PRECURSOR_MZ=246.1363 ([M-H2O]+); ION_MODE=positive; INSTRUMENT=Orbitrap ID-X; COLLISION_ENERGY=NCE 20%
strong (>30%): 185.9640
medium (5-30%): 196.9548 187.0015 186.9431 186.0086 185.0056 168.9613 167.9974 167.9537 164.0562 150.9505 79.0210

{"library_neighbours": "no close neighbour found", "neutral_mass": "264.1474", "formula": "C14H20N2O3", "smiles": "Cc1cc(=O)c(C(=O)NC(C)(C)CO)cn1C1CC1", "name": "1-cyclopropyl-N-(1-hydroxy-2-methylpropan-2-yl)-6-methyl-4-oxo-1,4-dihydropyridine-3-carboxamide"}
